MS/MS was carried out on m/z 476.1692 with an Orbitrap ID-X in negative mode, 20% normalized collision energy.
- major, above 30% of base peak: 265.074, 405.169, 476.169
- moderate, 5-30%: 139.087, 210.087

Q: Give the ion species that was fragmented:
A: [M-H]-
Q: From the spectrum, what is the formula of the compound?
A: C22H28ClN5O5
Q: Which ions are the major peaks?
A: 405.169 C20H26ClN4O3-; 210.087 C9H12N3O3-; 139.087 C7H11N2O-
Q: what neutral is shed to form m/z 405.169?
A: C2HNO2
Q: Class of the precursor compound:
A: Hybrid peptides
Q: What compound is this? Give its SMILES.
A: CC(C)(C)C(NC(=O)c1ccc(N)c(Cl)c1)C(=O)N1CCCC1C(=O)NC(C#N)CC(=O)O
